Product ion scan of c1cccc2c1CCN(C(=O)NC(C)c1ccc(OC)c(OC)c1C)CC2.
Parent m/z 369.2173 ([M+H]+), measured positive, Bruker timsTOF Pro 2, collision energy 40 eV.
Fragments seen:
strong (>30%): 131.086 174.092 179.107
medium (5-30%): 91.054 119.086 129.071 132.082 164.085
